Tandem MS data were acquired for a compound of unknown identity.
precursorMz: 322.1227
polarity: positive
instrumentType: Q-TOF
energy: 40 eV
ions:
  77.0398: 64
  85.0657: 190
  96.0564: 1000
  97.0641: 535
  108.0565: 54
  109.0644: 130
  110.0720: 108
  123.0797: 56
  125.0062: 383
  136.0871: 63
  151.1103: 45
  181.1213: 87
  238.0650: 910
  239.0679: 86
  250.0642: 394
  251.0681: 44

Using [M+H]+, the arithmetic 322.1227 - 1.0073 gives 321.1154 Da for M.
Taking C15H19N3O3S from the 53 candidates at 10 ppm (+2.2 ppm error, RDBE 8).
Diagnostic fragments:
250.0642 C11H12N3O2S+, loss of C4H8O
238.0650 C10H12N3O2S+, loss of C5H8O
125.0062 C6H5OS+, loss of C9H15N3O2
96.0564 C4H6N3+, loss of C11H14O3S
85.0657 C5H9O+, loss of C10H11N3O2S
Each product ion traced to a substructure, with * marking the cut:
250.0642 *C(*)n1ncc(NS(=O)(=O)c2ccccc2)c1C
238.0650 *n1ncc(NS(=O)(=O)c2ccccc2)c1C
96.0564 *Nc1cnn(*)c1C
85.0657 *C1CCOCC1
Spectrum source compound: Cc1c(NS(=O)(=O)c2ccccc2)cnn1C1CCOCC1, C15H19N3O3S.
